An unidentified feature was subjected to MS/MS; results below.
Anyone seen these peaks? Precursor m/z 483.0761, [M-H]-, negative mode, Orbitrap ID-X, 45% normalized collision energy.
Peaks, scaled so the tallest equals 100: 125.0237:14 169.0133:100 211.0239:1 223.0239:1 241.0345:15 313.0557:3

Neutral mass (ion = [M-H]-): 483.0761 + 1.0073 = 484.0834 Da.
Within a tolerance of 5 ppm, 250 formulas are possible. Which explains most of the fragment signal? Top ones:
C15H19F6N2O7P -0.1 ppm, 100%
C17H20N6O7S2 -0.2 ppm, 100%
C22H14F2N4O7 +0.7 ppm, 100%
C19H23F3O7S2 -0.7 ppm, 100%
C20H20O14 -4.0 ppm, 100%
Tie-break: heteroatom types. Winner C20H20O14 (-4.0 ppm, RDBE 11); runner-up C17H20N6O7S2 needs more element kinds.
Assign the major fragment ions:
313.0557 C13H13O9-, loss of C7H6O5
241.0345 C10H9O7-, loss of C10H10O7
169.0133 C7H5O5-, loss of C13H14O9; gallate
125.0237 C6H5O3-, loss of C14H14O11
The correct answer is Hamamelitannin, C20H20O14, SMILES O=C(OCC1OC(O)C(O)(COC(=O)c2cc(O)c(O)c(O)c2)C1O)c1cc(O)c(O)c(O)c1.
Biosynthetic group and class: Shikimates and Phenylpropanoids / Phenolic acids (C6-C1)
